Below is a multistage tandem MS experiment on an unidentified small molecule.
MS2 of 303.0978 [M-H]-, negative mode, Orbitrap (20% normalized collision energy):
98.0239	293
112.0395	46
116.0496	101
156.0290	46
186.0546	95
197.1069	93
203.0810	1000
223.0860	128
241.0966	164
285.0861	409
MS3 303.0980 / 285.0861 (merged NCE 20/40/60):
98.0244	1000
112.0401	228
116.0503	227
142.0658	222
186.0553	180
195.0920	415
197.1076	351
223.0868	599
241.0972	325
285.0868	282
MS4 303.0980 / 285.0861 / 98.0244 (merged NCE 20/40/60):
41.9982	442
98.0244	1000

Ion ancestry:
C15H15N2O5-, minus H2O gives C15H13N2O4-, minus C11H9NO2 gives C4H4NO2-
- Formula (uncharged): C15H16N2O5
- Which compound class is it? Carboxylic acids and derivatives / Amino acids, peptides, and analogues
- In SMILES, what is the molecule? OC(=O)CCC(=O)NC(Cc1c[nH]c2ccccc12)C(=O)O
- Compound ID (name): N-(3-carboxypropanoyl)tryptophan
- Taxonomic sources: Glycine max
